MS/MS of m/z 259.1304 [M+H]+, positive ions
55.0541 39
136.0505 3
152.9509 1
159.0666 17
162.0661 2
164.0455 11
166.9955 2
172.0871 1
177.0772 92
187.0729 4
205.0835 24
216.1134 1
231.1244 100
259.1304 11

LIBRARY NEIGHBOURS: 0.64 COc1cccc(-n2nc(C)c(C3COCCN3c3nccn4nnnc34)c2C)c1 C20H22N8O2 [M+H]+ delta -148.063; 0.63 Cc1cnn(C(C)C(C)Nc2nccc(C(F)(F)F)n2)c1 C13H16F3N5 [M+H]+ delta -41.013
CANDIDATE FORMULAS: C14H17F3O (-0.1 ppm), C12H14N6O (+0.8 ppm), C9H15FN6O2 (-3.6 ppm), C17H16F2 (+4.3 ppm), C11H18F4O2 (-4.5 ppm); 7 CHNOPSFCl formulas within 5 ppm
FORMULA: C12H14N6O
SMILES: c1(-c2nn[nH]n2)ccc(C(=O)N(C)C2CCC2)nc1
INSTRUMENT: Orbitrap ID-X
COLLISION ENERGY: 20% (normalized)
